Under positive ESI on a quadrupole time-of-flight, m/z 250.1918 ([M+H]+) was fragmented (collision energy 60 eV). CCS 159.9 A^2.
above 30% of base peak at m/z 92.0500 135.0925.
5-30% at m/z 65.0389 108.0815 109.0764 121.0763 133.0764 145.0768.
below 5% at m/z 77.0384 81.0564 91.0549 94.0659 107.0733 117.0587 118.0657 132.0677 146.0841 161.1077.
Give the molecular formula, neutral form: C14H23N3O. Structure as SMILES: CCC(CO)N1CCN(c2cccc(C)n2)CC1.
